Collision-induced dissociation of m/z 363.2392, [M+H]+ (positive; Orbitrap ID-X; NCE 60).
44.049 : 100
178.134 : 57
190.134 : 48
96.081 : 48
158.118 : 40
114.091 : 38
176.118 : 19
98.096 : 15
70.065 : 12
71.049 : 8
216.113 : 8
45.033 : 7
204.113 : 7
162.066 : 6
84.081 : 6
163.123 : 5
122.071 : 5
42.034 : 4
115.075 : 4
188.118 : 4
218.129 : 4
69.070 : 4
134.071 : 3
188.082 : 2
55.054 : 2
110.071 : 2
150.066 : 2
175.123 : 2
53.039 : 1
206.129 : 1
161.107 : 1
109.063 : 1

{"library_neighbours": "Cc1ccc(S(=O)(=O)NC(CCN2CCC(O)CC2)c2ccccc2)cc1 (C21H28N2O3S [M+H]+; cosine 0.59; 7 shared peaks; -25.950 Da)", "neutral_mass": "362.2318", "candidate_formulas": "C19H30N4O3 (+0.4 ppm), C17H32F2N4S (+1.0 ppm), C17H35N2O4P (-4.2 ppm); 12 CHNOPSFCl formulas within 5 ppm", "formula": "C19H30N4O3", "fragments": "190.134 C11H16N3+; 178.134 C10H16N3+; 44.049 C2H6N+", "smiles": "O=C(CN1CCC(OCCO)CC1)Nc1ccc(N2CCCCC2)nc1"}
